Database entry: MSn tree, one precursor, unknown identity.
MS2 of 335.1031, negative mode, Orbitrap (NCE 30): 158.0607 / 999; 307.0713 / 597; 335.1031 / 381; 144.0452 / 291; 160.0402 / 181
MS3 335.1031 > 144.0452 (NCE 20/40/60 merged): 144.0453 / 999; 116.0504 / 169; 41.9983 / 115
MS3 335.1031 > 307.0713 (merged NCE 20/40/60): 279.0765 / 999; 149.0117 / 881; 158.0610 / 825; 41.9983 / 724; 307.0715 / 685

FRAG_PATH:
C19H15N2O4- -(C10H9NO3)-> C9H6NO-
C19H15N2O4- -(C2H4)-> C17H11N2O4-
{"adduct": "[M-H]-", "formula": "C19H16N2O4", "smiles": "Cn1c(=O)cc(C(=O)Nc2ccc3c(c2)OCCO3)c2ccccc21", "name": "CeMMEC13"}
